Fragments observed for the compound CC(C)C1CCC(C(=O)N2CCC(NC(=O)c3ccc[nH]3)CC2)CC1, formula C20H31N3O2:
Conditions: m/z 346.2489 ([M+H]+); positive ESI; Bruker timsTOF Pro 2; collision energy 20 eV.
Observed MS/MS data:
69.0702 [5] [C5H9+]
83.0854 [3] [C6H11+]
84.0809 [6] [C5H10N+]
101.1073 [5] [C5H13N2+]
125.1328 [18] [C9H17+]
127.0865 [2] [C6H11N2O+]
176.1187 [3] [C10H14N3+]
194.1294 [100] [C10H16N3O+]
235.2176 [2] [C15H27N2+]
253.2280 [51] [C15H29N2O+]
279.2067 [13] [C16H27N2O2+]
346.2492 [94] [C20H32N3O2+]
CCS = 194.5
